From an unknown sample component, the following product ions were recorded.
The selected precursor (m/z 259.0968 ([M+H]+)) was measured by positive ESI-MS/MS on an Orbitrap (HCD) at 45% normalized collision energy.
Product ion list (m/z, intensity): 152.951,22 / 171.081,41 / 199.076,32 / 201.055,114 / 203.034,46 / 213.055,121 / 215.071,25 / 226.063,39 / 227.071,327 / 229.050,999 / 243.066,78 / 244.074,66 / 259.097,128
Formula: C15H14O4
Smiles: COc1c2c(cc3oc(=O)ccc13)OC(C)(C)C=C2
Name: Xanthoxyletin
Main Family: Rutaceae
